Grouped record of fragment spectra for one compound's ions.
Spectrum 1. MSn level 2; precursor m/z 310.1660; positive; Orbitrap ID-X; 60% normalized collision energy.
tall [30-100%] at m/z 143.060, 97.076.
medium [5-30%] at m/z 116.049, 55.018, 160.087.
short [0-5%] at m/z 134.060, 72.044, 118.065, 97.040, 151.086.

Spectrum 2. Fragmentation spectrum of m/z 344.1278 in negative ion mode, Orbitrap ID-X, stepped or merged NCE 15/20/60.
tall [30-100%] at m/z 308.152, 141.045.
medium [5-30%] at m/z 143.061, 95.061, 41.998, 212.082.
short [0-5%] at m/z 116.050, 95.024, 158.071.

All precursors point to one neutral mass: 309.1587 from 310.1660 as [M+H]+, 309.1584 from 344.1278 as [M+Cl]-.
formula: C17H19N5O
fragments: from the [M+Cl]- precursor, 212.082 C12H10N3O-, 143.061 C9H7N2-, 141.045 C9H5N2-, 95.061 C5H7N2-, 41.998 CNO-
smiles: c12ccccc1[nH]cc2C=NNC(=O)CCn1nc(C)cc1C
